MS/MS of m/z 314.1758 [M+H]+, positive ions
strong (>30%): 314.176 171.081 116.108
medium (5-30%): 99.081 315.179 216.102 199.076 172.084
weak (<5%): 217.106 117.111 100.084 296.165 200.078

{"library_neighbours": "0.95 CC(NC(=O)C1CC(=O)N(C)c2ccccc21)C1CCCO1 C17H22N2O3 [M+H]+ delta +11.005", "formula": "C19H23NO3", "precursor_ion": "C19H24NO3+", "fragments": "171.081 C12H11O+, 116.108 C6H14NO+, 99.081 C6H11O+", "smiles": "COc1ccc2cccc(CC(=O)NC3(C)CCCOC3)c2c1", "instrument": "Bruker timsTOF Pro 2", "collision_energy": "20 eV", "ccs": "170.0"}
